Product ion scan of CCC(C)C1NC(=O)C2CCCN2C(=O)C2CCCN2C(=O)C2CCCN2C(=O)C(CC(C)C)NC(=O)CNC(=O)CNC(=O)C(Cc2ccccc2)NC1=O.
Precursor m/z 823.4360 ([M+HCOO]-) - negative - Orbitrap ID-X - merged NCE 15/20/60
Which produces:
m_z: [777.4273, 226.1553, 209.1287, 203.0820, 155.0821, 146.0606, 129.1029, 113.0716]
RelativeIntensity: [100, 41, 26, 18, 29, 13, 14, 17]
